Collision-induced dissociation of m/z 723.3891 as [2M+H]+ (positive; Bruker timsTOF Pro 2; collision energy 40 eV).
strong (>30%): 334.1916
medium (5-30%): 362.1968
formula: C21H23N5O
smiles: C#CCCC1(CCC(=O)Nc2ccc(-c3cn4c(n3)CCCC4)cc2)N=N1
